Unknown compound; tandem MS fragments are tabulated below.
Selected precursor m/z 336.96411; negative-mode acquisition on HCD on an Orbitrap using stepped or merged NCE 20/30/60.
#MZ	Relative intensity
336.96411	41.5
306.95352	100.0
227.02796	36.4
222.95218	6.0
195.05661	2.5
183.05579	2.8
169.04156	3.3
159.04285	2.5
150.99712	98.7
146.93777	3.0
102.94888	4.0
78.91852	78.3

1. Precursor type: [M-H]-
2. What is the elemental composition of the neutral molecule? C13H11BrN2O2S
3. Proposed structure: O=C(Nc1nc2c(s1)COCC2)c1ccccc1Br
